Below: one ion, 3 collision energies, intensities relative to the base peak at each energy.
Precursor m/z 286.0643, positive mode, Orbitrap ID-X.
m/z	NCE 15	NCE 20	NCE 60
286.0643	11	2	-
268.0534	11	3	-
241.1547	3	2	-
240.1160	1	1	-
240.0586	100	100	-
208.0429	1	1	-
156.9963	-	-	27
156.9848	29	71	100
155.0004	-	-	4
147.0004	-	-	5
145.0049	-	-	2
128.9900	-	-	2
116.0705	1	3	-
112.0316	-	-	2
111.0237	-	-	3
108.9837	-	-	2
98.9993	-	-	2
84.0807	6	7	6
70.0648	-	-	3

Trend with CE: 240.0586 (C12H12ClFNO+) dominant early, 156.9848 (C7H3ClFO+) dominant late.
- Adduct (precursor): [M+H]+
- Which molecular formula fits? C13H13ClFNO3
- Structure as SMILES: O=C(NC1(C(=O)O)CCCC1)c1cccc(F)c1Cl
